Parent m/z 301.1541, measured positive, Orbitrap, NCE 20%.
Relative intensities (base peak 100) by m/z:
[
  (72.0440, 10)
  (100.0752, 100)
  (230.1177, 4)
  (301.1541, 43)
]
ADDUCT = [M+H]+
FORMULA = C17H20N2O3
PRECURSOR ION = C17H21N2O3+
RDBE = 9
GROUPS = carbamate, benzene ring, pyridine
SMILES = CCN(CC)C(=O)Oc1cc(=O)n2c3c(cccc13)CCC2
